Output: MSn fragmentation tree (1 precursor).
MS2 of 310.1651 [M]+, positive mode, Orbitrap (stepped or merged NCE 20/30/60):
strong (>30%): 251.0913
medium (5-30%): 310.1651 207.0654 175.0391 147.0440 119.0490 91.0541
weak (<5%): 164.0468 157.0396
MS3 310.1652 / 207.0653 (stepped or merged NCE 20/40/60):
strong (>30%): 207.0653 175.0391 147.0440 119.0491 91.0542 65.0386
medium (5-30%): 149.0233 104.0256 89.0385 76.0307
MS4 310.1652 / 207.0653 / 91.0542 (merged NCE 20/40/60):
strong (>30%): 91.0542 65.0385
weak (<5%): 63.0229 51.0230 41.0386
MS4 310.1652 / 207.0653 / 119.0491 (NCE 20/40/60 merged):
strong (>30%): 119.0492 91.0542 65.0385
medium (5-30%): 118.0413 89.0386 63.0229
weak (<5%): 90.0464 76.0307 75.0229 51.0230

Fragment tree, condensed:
C16H24NO5+, minus C5H13NO gives C11H11O4+, minus C4H4O4 gives C7H7+
C16H24NO5+, minus C5H13NO gives C11H11O4+, minus C3H4O3 gives C8H7O+
What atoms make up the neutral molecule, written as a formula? C16H24NO5+. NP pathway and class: Shikimates and Phenylpropanoids; Phenylpropanoids (C6-C3). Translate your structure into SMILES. COc1cc(C=CC(=O)OCC[N+](C)(C)C)cc(OC)c1O. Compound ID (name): sinapine iodide.
